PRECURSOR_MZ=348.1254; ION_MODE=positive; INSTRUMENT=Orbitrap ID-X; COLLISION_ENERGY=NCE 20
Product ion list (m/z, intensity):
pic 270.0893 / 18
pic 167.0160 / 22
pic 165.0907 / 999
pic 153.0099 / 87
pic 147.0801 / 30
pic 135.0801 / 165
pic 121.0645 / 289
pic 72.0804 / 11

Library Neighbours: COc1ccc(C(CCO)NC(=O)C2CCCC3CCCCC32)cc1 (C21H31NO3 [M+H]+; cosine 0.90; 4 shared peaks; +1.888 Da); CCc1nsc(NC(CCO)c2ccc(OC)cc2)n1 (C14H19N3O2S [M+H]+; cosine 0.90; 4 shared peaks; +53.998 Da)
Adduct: [M+H]+
Formula: C18H21NO4S
Smiles: COc1ccc(C(CCO)NC(=O)c2cc3c(s2)CCOC3)cc1
Name: N-[3-hydroxy-1-(4-methoxyphenyl)propyl]-4H,6H,7H-thieno[3,2-c]pyran-2-carboxamide
